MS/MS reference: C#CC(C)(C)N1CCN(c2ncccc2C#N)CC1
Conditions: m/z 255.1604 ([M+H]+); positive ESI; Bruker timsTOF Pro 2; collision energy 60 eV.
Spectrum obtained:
peak, Peak m/z, intensity, assignment
1, 65.039, 64, C5H5+
2, 68.049, 41, C4H6N+
3, 76.018, 211, C5H2N+
4, 78.034, 664, C5H4N+
5, 83.061, 59, C4H7N2+
6, 84.068, 53, C4H8N2+
7, 92.049, 230, C6H6N+
8, 93.044, 106, C5H5N2+
9, 102.034, 57, C7H4N+
10, 103.029, 1000, C6H3N2+
11, 104.048, 37, C7H6N+
12, 105.045, 375, C6H5N2+
13, 107.061, 65, C6H7N2+
14, 118.053, 80, C7H6N2+
15, 119.061, 425, C7H7N2+
16, 120.056, 489, C6H6N3+
17, 129.045, 179, C8H5N2+
18, 132.056, 97, C7H6N3+
19, 144.057, 60, C8H6N3+
20, 146.072, 565, C8H8N3+
Collision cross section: 160.3
